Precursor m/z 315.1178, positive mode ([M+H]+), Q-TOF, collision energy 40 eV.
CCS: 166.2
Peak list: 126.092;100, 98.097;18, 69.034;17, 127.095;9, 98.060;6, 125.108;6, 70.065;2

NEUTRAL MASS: 314.1100
FORMULA: C14H19FN2O3S
NAME: 2-fluoro-4-methyl-N-[1-(2-oxopyrrolidin-1-yl)propan-2-yl]benzene-1-sulfonamide
SMILES: Cc1ccc(S(=O)(=O)NC(C)CN2CCCC2=O)c(F)c1
